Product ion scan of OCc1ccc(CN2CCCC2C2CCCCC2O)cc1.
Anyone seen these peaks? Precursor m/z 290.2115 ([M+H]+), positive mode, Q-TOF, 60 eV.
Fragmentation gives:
121.0652 / 10; 103.0546 / 4; 93.0700 / 36; 91.0542 / 76; 79.0541 / 6; 77.0386 / 100
